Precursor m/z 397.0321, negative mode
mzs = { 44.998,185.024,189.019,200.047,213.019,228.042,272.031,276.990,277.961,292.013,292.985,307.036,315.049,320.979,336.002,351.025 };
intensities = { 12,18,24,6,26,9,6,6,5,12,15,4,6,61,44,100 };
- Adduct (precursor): [M+HCOO]-
- what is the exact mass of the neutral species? 352.0350
- Formula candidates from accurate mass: C11H17F4O2PS2 (-1.3 ppm), C16H13ClO7 (-3.1 ppm), C18H7ClF2N4 (+3.3 ppm), C15H5FN6O4 (-4.9 ppm); 77 CHNOPSFCl formulas within 5 ppm
- What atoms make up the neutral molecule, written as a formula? C16H13ClO7
- Top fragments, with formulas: 351.025 C16H12ClO7-, 336.002 C15H9ClO7-, 320.979 C14H6ClO7-
- What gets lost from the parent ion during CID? CH2O2 (formic acid from the adduct) to 351.025
- What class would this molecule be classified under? Isocoumarins and derivatives
- Which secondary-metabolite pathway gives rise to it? Shikimates and Phenylpropanoids / Coumarins / Isocoumarins
- What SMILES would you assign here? COC1=C(Cl)C(C)(O)c2c(oc(=O)c3c(O)cc(OC)cc23)C1=O
- Proper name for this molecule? (1R)-2-chloro-1,7-dihydroxy-3,9-dimethoxy-1-methylbenzo[c]chromene-4,6-dione
- List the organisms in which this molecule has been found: Rhizopycnis vagum
- MS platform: Orbitrap ID-X, MSn scans merged into one pseudo-MS2
- Energy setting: NCE 15/20/40/60 merged
